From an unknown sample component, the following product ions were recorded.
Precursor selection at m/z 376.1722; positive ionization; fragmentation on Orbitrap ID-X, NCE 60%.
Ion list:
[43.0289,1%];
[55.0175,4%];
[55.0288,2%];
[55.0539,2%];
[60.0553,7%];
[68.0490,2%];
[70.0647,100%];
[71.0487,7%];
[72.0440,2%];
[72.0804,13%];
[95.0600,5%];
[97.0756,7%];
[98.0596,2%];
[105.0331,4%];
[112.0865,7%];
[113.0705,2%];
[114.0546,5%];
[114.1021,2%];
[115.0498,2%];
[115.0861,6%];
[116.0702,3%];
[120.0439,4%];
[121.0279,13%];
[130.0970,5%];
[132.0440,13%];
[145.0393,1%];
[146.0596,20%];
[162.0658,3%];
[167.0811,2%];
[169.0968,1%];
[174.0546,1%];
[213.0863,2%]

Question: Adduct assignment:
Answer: [M+H]+
Question: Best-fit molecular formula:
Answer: C16H21N7O4
Question: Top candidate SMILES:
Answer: NC(N)=NCCCC(NC(=O)CCn1nnc2ccccc2c1=O)C(=O)O
